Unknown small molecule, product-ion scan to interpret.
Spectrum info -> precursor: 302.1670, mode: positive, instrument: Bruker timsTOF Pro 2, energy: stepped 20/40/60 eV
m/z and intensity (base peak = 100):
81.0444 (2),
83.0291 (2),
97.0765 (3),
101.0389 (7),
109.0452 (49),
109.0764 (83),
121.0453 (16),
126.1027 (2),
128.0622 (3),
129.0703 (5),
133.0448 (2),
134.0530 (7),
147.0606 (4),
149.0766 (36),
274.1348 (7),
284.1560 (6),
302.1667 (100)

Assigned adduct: [M+H]+. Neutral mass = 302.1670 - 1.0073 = 301.1597 Da.
Formula: C17H20FN3O, +2.3 ppm, RDBE 9 (one of 20 candidates at 10 ppm).
The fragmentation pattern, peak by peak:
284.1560 C17H19FN3+, loss of water (H2O)
274.1348 C15H17FN3O+, loss of ethylene (C2H4)
149.0766 C10H10F+, loss of C7H11N3O
134.0530 C9H7F+, loss of C8H14N3O
129.0703 C10H9+, loss of C7H12FN3O
121.0453 C8H6F+, loss of C9H15N3O
109.0764 C6H9N2+, loss of C11H12FNO
109.0452 C7H6F+, loss of C10H15N3O; fluorobenzyl
101.0389 C8H5+, loss of C9H16FN3O
For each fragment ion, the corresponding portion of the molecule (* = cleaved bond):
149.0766 *C1(c2cccc(F)c2)CCC1
129.0703 *c1cccc(C2(*)CCC2)c1
109.0764 *CCc1nccn1C
Identified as Cn1ccnc1CCNC(=O)C1(c2cccc(F)c2)CCC1 (molecular formula C17H20FN3O).
Isomers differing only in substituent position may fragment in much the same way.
